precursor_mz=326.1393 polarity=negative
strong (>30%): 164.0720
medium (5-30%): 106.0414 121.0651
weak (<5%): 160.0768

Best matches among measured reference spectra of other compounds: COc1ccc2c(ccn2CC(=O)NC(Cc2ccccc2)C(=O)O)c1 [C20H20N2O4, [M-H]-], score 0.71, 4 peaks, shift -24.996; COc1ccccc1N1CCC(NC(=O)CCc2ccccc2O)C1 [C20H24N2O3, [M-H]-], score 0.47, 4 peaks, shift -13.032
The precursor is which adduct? [M-H]-
Neutral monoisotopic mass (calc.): 327.1471
So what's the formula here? C19H21NO4
Parent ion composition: C19H20NO4-
Peak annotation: 164.0720 C9H10NO2-; 121.0651 C8H9O-; 106.0414 C7H6O-
The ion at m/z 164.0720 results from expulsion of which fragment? C10H10O2
What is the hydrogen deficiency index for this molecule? 10
Structure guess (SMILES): COc1cccc(C(=O)NC(CC(=O)O)c2cccc(C)c2)c1C
Instrument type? Bruker timsTOF Pro 2
Energy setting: 40 eV
Collision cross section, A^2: 188.3
